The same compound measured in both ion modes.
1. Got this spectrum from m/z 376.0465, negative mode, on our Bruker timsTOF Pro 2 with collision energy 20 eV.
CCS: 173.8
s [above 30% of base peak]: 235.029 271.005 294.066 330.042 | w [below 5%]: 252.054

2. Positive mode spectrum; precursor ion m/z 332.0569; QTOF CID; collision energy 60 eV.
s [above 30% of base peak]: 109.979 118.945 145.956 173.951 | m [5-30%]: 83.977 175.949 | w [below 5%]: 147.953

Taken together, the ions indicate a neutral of 331.0483 from 376.0465 as [M+HCOO]-; 331.0496 from 332.0569 as [M+H]+.
1. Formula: C13H15Cl2N3O3
2. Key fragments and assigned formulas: from the [M+H]+ precursor, 173.951 C6H2Cl2NO+; 145.956 C5H2Cl2N+; 109.979 C5HClN+
3. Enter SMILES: NC(=O)CC1(O)CCCN(C(=O)c2c(Cl)cncc2Cl)C1
